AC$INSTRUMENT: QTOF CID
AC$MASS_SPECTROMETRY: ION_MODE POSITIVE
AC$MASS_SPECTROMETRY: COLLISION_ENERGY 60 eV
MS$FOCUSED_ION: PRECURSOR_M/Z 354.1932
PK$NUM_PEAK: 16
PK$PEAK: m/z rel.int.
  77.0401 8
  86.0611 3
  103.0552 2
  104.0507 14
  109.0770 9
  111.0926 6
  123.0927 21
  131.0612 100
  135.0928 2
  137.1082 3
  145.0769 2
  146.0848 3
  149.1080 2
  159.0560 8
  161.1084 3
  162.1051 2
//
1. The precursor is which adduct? [M+H]+
2. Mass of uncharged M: 353.1852
3. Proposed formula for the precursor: C19H24N5O2+
4. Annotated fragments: 131.0612 C8H7N2+; 123.0927 C7H11N2+; 104.0507 C7H6N+
5. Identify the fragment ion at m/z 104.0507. C7H6N+
6. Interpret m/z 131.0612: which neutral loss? C11H17N3O2
7. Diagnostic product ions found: 77.0401 = phenyl
8. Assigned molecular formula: C19H23N5O2
9. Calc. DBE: 11
10. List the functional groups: amide; benzene ring; pyrazole
11. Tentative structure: Cc1nn(C)c(C)c1C1OCCC1NC(=O)Cc1n[nH]c2ccccc12
